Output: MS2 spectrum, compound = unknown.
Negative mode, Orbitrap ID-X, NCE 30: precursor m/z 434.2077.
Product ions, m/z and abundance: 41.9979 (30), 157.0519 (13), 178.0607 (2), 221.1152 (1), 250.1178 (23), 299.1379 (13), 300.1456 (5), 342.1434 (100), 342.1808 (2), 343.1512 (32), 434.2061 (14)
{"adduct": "[M-H]-", "precursor_ion": "C25H28N3O4-", "formula": "C25H29N3O4", "groups": "lactam; urea; benzene ring", "smiles": "CC(C)OCCCN1CC2=C(C1=O)C(c1ccc(OCc3ccccc3)cc1)NC(=O)N2"}
